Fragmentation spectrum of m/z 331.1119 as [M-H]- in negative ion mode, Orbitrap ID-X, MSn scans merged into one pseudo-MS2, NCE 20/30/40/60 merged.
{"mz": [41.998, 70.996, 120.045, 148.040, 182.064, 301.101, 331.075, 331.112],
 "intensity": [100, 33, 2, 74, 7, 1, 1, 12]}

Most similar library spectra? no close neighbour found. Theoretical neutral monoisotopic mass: 332.1195. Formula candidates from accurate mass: C17H20N2O3S (-0.9 ppm), C20H16F4 (+1.1 ppm), C8H22FN6O3PS (-1.2 ppm), C15H14F2N6O (-1.6 ppm), C19H21ClO3 (+3.8 ppm); 37 CHNOPSFCl formulas within 5 ppm. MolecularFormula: C17H20N2O3S. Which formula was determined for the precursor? C17H19N2O3S-. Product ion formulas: 182.064 C9H12NOS-, 148.040 C8H6NO2-, 41.998 CNO-. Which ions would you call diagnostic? 41.998 = cyanate. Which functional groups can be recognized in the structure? amide; phenol; benzene ring; thiazole. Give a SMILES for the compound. N(Cc1cccc(O)c1)C(=O)c1sc(C2CCCOC2)nc1C. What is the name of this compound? N-[(3-hydroxyphenyl)methyl]-4-methyl-2-(oxan-3-yl)-1,3-thiazole-5-carboxamide.
